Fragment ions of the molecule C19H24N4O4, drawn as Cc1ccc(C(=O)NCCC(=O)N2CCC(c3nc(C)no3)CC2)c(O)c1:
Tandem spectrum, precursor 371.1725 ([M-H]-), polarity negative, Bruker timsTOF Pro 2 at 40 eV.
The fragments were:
Strong (>30%) | 132.045 [C8H6NO-] / 150.056 [C8H8NO2-]
Medium (5-30%) | 105.034 [C7H5O-] / 107.049 [C7H7O-]
Ion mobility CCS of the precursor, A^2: 201.1
